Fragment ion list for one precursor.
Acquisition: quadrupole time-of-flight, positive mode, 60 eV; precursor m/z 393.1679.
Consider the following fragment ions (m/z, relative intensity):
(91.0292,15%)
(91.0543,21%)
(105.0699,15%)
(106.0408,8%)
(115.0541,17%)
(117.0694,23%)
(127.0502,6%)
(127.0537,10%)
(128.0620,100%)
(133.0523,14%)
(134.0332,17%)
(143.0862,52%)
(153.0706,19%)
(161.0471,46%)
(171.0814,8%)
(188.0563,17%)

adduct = [M+H]+
formula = C20H20N6O3
smiles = c1ccc(C2CCN(C(=O)Nc3cccnc3-n3cncn3)CC2)c(C(=O)O)c1
